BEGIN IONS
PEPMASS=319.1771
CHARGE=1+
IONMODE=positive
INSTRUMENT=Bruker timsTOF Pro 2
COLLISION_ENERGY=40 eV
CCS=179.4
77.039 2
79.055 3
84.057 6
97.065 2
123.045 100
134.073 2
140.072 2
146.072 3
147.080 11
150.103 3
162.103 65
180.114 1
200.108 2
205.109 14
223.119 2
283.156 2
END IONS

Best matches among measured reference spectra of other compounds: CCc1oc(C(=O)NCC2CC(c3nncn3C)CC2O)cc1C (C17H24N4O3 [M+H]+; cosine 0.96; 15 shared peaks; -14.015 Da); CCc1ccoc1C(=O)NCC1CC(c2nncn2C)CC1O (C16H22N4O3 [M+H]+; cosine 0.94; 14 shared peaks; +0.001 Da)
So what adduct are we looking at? [M+H]+
Monoisotopic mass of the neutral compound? 318.1692
Formula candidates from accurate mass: C11H25F3N4OS (-0.9 ppm), C8H24ClFN8O2 (+1.1 ppm), C16H22N4O3 (+2.0 ppm), C11H23ClN8O (+4.7 ppm), C16H25ClF2N2 (+7.5 ppm); 23 CHNOPSFCl formulas within 10 ppm
Write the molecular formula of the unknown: C16H22N4O3
Which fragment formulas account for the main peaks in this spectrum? 205.109 C10H13N4O+; 162.103 C9H12N3+; 123.045 C7H7O2+
Structure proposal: Cc1cc(C(=O)NCC2CC(c3nncn3C)CC2O)oc1C
